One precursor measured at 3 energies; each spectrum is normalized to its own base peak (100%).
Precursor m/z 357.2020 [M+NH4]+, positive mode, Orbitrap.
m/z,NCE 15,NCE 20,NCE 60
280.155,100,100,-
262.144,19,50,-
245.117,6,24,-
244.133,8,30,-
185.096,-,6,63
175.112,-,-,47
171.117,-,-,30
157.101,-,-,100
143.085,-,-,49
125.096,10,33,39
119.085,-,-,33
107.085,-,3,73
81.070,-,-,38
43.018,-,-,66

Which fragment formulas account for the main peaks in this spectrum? 280.155 C15H22NO4+, 262.144 C15H20NO3+, 245.117 C15H17O3+, 244.133 C15H18NO2+, 175.112 C12H15O+, 125.096 C8H13O+, 119.085 C9H11+, 107.085 C8H11+
Which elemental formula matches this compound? C17H25NO6
Give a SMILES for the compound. CC(=O)OC1(C)CC(C)C(=O)C(C(O)CC2CC(=O)NC(=O)C2)C1
What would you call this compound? Acetoxycycloheximide
What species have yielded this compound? Streptomyces pulveraceus
